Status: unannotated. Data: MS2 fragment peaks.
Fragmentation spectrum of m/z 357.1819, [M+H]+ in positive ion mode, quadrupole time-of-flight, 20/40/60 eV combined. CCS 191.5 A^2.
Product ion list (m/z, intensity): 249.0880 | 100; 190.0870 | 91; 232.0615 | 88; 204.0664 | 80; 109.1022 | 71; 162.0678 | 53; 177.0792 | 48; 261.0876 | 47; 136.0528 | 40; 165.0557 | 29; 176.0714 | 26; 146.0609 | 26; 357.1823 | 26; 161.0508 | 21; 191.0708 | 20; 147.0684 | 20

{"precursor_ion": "C20H25N2O4+", "formula": "C20H24N2O4", "groups": "amide, methoxy, benzene ring", "smiles": "COc1ccc(OC)c(-c2cc(C(=O)NCC3(C4CC4)CCC3)no2)c1"}
